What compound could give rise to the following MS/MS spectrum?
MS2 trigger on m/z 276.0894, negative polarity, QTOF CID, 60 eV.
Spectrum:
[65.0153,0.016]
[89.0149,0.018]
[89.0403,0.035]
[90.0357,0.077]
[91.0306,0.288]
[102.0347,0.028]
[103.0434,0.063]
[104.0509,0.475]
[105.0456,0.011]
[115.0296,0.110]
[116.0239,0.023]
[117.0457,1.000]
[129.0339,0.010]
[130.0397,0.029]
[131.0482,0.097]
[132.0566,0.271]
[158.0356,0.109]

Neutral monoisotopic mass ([M-H]-): 276.0894 + 1.0073 = 277.0967 Da
Within 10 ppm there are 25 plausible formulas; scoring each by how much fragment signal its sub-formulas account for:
C15H11N5O +1.1 ppm, 100%
C12H12FN5O2 -3.0 ppm, 100%
C13H16N3O2P -4.8 ppm, 100%
C14H16ClN3O -5.5 ppm, 100%
C10H11F4N5 +5.8 ppm, 100%
Coverage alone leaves C15H11N5O and C10H11F4N5 tied. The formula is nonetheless C15H11N5O (+1.1 ppm, RDBE 13).
Top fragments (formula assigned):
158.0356 C8H4N3O-, loss of C7H6N2
132.0566 C7H6N3-, loss of C8H4N2O
117.0457 C7H5N2-, loss of C8H5N3O
115.0296 C7H3N2-, loss of C8H7N3O
Compound: n1cc(C(=O)Nc2ccc3c[nH]nc3c2)c2ccccn12; Formula: C15H11N5O
